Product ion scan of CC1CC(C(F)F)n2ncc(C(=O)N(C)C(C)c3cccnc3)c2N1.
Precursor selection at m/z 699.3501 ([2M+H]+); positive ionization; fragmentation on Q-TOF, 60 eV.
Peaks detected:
over 30%	214.0788 [C9H10F2N3O+]
5 to 30%	215.0927 [C11H11N4O+] 106.0653 [C7H8N+]
Ion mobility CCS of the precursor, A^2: 245.4
